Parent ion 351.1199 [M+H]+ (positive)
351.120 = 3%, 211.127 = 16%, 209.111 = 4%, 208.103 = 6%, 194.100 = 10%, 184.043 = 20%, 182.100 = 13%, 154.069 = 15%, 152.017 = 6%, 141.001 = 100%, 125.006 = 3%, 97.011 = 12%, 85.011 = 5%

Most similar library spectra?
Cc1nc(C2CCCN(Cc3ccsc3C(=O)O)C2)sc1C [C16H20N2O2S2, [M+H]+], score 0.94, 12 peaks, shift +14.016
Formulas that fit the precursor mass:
C13H19FN2O8 (+0.2 ppm), C17H22N2O2S2 (+1.0 ppm), C12H23ClF3N2O2P (-3.3 ppm), C11H24FO9P (-4.5 ppm); 52 CHNOPSFCl formulas within 5 ppm
So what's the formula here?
C17H22N2O2S2
Interpreted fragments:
211.127 C11H19N2S+; 184.043 C8H10NO2S+; 182.100 C10H16NS+; 154.069 C8H12NS+; 141.001 C6H5O2S+
Tentative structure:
CC(C)c1csc(C2CCCN(Cc3ccsc3C(=O)O)C2)n1
Any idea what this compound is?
3-({3-[4-(propan-2-yl)-1,3-thiazol-2-yl]piperidin-1-yl}methyl)thiophene-2-carboxylic acid
Instrument:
Orbitrap ID-X
Collision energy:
45% (normalized)
